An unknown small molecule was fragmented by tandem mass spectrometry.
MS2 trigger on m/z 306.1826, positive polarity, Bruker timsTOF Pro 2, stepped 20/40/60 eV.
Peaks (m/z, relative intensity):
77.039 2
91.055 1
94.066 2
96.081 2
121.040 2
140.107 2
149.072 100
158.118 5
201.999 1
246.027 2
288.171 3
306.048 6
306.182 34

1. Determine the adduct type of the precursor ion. [M+H]+
2. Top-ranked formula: C16H23N3O3
3. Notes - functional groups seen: carboxylic acid, amide, piperidine, pyrazole
4. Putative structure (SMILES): n1[nH]c2c(c1C(=O)N1CCCC(CCC(=O)O)C1)CCCC2
